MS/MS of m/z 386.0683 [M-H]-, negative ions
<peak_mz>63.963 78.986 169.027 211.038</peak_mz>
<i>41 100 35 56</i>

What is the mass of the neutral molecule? 387.0752. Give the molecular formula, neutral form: C17H16F3NO4S. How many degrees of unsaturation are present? 9. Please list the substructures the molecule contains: amide; sulfone; benzene ring; furan; trifluoromethyl. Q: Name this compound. N-(3-methyl-1,1-dioxo-1lambda6-thiolan-3-yl)-5-[3-(trifluoromethyl)phenyl]furan-2-carboxamide. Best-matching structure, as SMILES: CC1(NC(=O)c2ccc(-c3cccc(C(F)(F)F)c3)o2)CCS(=O)(=O)C1. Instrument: Bruker timsTOF Pro 2. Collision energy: 40 eV. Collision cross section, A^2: 191.6.
